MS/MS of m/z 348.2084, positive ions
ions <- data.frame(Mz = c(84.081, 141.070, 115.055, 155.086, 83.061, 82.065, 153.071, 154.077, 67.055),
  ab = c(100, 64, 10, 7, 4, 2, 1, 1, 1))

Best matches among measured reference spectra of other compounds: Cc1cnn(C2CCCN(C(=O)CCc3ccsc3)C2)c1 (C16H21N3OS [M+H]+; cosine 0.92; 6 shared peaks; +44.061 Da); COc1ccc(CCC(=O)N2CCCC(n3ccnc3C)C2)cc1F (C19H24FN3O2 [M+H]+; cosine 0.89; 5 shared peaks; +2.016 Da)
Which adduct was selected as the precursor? [M+H]+
Formula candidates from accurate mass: C12H26FN9S (-1.3 ppm), C22H25N3O (+3.9 ppm), C11H25N9O4 (-5.3 ppm), C11H27F2N5O5 (+8.9 ppm); 26 CHNOPSFCl formulas within 10 ppm
MolecularFormula: C22H25N3O
What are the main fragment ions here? 155.086 C12H11+, 141.070 C11H9+, 84.081 C5H10N+, 83.061 C4H7N2+
Putative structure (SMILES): Cc1nccn1C1CCCN(C(=O)CCc2ccc3ccccc3c2)C1
Instrument: Bruker timsTOF Pro 2
Collision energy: 60 eV
CCS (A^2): 174.9
